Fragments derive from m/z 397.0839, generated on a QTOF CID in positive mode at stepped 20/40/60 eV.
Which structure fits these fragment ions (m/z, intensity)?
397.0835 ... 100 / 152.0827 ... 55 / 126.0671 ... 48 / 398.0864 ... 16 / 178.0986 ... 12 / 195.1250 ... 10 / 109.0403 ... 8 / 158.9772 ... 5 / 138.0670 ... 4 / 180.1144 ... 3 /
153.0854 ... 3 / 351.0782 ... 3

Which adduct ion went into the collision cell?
[M+H]+
Deduce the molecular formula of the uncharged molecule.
C17H18Cl2N4O3
Connectivity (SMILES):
COc1ccnc(N2CCN(C(C(=O)O)c3cccc(Cl)c3Cl)CC2)n1
